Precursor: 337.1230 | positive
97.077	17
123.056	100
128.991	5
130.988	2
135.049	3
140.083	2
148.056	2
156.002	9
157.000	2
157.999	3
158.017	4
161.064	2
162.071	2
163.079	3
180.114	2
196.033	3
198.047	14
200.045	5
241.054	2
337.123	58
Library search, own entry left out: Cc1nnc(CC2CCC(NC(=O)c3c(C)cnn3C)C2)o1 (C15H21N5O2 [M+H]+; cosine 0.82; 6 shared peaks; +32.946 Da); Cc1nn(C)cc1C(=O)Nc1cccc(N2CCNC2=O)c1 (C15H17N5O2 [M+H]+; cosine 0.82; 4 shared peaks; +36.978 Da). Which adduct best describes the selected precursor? [M+H]+. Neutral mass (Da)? 336.1153. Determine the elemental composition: C16H18ClFN4O. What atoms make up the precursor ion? C16H19ClFN4O+. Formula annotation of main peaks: 156.002 C7H4ClFN+, 123.056 C6H7N2O+, 97.077 C5H9N2+. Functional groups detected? amide, aniline nitrogen, benzene ring, pyrrolidine, pyrazole, aryl fluoride, aryl chloride. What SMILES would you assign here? Cc1cc(C(=O)NC2CCN(c3ccc(Cl)c(F)c3)C2)n(C)n1. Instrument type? Bruker timsTOF Pro 2. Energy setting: stepped 20/40/60 eV. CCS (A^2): 180.5.
